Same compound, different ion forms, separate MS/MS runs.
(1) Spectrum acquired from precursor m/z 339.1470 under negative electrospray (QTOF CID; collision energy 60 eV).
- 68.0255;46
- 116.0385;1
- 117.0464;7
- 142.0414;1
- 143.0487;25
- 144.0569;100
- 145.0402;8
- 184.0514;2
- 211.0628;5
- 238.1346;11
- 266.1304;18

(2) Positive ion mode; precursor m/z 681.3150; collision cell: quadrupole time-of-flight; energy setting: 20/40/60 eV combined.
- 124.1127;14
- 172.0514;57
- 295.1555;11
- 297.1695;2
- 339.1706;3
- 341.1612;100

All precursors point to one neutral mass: 340.1543 from 339.1470 as [M-H]-, 340.1539 from 681.3150 as [2M+H]+.
1. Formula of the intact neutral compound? C18H20N4O3
2. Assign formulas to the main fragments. from the [2M+H]+ precursor, 341.1612 C18H21N4O3+; 295.1555 C17H19N4O+; 172.0514 C9H6N3O+; 124.1127 C8H14N+
3. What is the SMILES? O=C(O)C1CC2CCCCC2N1C(=O)c1ccc(-n2cncn2)cc1
